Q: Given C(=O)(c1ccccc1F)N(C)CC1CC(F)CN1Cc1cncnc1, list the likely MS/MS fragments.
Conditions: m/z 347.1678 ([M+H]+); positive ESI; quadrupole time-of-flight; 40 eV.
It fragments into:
m/z 80.049; 192 (C5H6N+) | 93.045; 633 (C5H5N2+) | 95.030; 64 (C6H4F+) | 95.060; 162 (C5H7N2+) | 123.024; 999 (C7H4FO+) | 154.067; 93 (C8H9FNO+) | 174.103; 130 | 194.109; 631
Collision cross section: 177.1
